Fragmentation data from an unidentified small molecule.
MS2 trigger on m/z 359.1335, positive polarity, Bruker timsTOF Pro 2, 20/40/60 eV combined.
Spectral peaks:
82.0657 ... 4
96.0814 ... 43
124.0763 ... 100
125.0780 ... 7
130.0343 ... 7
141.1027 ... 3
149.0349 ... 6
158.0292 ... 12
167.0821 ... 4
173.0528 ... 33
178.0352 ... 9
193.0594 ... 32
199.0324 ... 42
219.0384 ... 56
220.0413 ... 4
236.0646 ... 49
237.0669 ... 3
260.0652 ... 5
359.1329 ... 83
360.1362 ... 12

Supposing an [M+H]+ ion, M works out to 359.1335 - 1.0073 = 358.1262 Da.
Elemental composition C15H17F3N4O3 (+2.6 ppm, RDBE 8), picked from 88 formulas within 10 ppm.
Product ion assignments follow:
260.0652 C10H9F3N3O2+, loss of C5H9NO
236.0646 C8H9F3N3O2+, loss of C7H9NO
219.0384 C8H6F3N2O2+, loss of C7H12N2O
193.0594 C7H8F3N2O+, loss of C8H10N2O2
178.0352 C6H5F3N2O+, loss of C9H13N2O2
149.0349 C7H5N2O2+, loss of C8H13F3N2O
141.1027 C7H13N2O+, loss of C8H5F3N2O2
96.0814 C6H10N+, loss of C9H8F3N3O3
82.0657 C5H8N+, loss of C10H10F3N3O3
Likely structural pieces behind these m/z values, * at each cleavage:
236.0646 *NC(=O)Nc1cnc(C(F)(F)F)cc1OC
219.0384 *C(=O)Nc1cnc(C(F)(F)F)cc1OC
193.0594 *Nc1cnc(C(F)(F)F)cc1OC
178.0352 *Nc1cnc(C(F)(F)F)cc1O*
Spectrum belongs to 3-(1-cyclopropyl-5-oxopyrrolidin-3-yl)-1-[4-methoxy-6-(trifluoromethyl)pyridin-3-yl]urea (C15H17F3N4O3); structure given as COc1cc(C(F)(F)F)ncc1NC(=O)NC1CC(=O)N(C2CC2)C1.
